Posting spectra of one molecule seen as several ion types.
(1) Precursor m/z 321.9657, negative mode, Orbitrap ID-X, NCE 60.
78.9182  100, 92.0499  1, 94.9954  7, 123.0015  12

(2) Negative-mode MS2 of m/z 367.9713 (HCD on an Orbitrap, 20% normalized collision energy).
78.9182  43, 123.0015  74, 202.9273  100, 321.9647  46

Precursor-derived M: 322.9730 from 321.9657 as [M-H]-, 322.9731 from 367.9713 as [M+HCOO]-.
{"formula": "C12H10BrN3OS", "fragments": "from the [M+HCOO]- precursor, 321.9647 C12H9BrN3OS-, 78.9182 Br-", "smiles": "O=C(NN=Cc1ccc(Br)s1)Nc1ccccc1"}
